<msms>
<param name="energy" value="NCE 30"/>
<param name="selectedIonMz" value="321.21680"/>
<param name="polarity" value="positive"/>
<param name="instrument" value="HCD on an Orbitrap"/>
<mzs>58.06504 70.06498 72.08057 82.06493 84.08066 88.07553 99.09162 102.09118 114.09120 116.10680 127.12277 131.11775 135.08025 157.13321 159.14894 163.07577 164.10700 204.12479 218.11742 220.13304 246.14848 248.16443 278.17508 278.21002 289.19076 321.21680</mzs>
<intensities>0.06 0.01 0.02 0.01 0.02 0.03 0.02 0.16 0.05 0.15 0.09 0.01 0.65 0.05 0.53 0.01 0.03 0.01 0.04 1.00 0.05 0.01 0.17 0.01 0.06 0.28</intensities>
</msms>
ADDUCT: [M+H]+
CANDIDATE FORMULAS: C16H30F2N2S (-0.8 ppm), C13H29ClN6O (+1.2 ppm), C18H28N2O3 (-1.5 ppm), C12H29N6O2P (+1.8 ppm), C18H31ClF2 (+4.0 ppm); 7 CHNOPSFCl formulas within 5 ppm
FORMULA: C18H28N2O3
FRAGMENTS: 278.17508 C16H24NO3+; 220.13304 C13H18NO2+; 159.14894 C8H19N2O+; 135.08025 C9H11O+; 102.09118 C5H12NO+
SMILES: COCCN1CCCN(C(=O)C(C)c2cccc(OC)c2)CC1
NAME: 1-[4-(2-methoxyethyl)-1,4-diazepan-1-yl]-2-(3-methoxyphenyl)propan-1-one
